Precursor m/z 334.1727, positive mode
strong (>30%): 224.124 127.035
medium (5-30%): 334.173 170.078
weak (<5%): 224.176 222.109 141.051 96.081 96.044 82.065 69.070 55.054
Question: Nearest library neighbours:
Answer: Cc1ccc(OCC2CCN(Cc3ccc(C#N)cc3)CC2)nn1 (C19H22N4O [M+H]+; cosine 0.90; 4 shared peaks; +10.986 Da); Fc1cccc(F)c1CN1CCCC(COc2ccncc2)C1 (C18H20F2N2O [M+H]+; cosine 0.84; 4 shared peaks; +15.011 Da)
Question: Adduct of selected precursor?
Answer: [M+H]+
Question: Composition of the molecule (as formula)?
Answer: C18H21F2N3O
Question: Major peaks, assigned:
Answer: 224.124 C13H16F2N+, 222.109 C13H14F2N+, 170.078 C9H10F2N+, 127.035 C7H5F2+
Question: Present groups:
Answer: tertiary amine; benzene ring; piperidine; pyrimidine; aryl fluoride
Question: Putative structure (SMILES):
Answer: c1(CN2CCCC(COc3ncc(C)cn3)C2)cc(F)cc(F)c1
Question: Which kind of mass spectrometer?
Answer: Orbitrap ID-X
Question: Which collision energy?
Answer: NCE 20/30/60 merged
